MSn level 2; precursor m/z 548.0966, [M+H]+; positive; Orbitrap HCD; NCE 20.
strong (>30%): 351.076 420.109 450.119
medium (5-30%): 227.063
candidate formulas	C23H20F2N5O5PS (+0.4 ppm), C25H18FN7O3S2 (-0.6 ppm), C16H25Cl2F2N9O2S2 (-4.5 ppm); 331 CHNOPSFCl formulas within 5 ppm
formula	C23H20F2N5O5PS
precursor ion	C23H21F2N5O5PS+
class	Benzene and substituted derivatives / Phenylpropanes
groups	nitrile, phosphate, benzene ring, thiazole, aryl fluoride
smiles	CC(c1nc(-c2ccc(C#N)cc2)cs1)C(Cn1cncn1)(OCOP(=O)(O)O)c1ccc(F)cc1F
name	Fosravuconazole
